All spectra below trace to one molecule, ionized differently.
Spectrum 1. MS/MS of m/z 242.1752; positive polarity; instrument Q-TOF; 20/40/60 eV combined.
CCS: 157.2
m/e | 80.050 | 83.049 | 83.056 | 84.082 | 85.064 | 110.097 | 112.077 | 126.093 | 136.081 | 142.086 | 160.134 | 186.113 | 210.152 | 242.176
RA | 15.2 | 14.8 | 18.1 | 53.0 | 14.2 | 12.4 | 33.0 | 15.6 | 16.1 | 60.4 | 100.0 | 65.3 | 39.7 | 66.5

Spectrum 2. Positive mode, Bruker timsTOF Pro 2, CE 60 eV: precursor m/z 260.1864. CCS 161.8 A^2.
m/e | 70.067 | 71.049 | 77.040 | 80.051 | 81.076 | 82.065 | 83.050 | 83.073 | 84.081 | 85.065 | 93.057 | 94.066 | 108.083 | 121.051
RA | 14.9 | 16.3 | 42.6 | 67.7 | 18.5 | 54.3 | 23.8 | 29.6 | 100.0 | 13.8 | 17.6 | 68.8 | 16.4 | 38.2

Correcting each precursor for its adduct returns 259.1785 from 242.1752 as [M+H-H2O]+, 259.1791 from 260.1864 as [M+H]+.
Q: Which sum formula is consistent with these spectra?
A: C13H25NO4
Q: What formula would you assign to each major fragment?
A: from the [M+H-H2O]+ precursor, 186.113 C9H16NO3+, 160.134 C8H18NO2+, 142.086 C7H12NO2+, 112.077 C6H10NO+, 84.082 C5H10N+
Q: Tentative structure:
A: COCC1CN(C(=O)CC(C)(C)O)CC(C)(C)O1
